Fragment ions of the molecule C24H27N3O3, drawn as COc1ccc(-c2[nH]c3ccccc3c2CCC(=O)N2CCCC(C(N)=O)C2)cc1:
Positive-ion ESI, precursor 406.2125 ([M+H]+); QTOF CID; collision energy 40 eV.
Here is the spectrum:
peak 236.1085 100 [C16H14NO+] / peak 205.0896 8 [C15H11N+] / peak 129.1032 6 [C6H13N2O+] / peak 112.0766 4 [C6H10NO+] / peak 221.0843 2 [C15H11NO+]
